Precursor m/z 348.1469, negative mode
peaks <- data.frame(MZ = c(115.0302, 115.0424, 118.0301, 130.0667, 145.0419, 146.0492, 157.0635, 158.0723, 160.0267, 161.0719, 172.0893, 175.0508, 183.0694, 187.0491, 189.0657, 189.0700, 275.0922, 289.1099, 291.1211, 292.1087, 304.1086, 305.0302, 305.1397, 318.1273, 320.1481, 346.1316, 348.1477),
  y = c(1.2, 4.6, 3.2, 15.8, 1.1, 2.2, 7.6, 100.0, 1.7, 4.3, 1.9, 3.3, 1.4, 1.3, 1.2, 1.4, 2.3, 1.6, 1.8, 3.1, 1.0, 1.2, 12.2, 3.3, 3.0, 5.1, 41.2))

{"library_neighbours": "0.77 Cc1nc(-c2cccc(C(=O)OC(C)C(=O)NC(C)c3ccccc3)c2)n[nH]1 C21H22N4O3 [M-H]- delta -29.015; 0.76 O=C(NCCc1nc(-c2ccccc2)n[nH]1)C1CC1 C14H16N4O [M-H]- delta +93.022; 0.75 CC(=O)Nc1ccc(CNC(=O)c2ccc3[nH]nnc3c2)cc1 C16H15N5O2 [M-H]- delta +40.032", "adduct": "[M-H]-", "candidate_formulas": "C13H24ClF4N3O (-0.6 ppm), C19H19N5O2 (+0.9 ppm), C12H25F2NO8 (-1.9 ppm), C10H25ClFN5O5 (+3.9 ppm); 54 CHNOPSFCl formulas within 10 ppm", "formula": "C19H19N5O2", "smiles": "Cc1nc(-c2cccc(C(=O)Nc3cccc(C(=O)N(C)C)c3)c2)n[nH]1", "name": "N-[3-(dimethylcarbamoyl)phenyl]-3-(5-methyl-1H-1,2,4-triazol-3-yl)benzamide", "instrument": "Bruker timsTOF Pro 2", "collision_energy": "40 eV", "ccs": "198.3"}
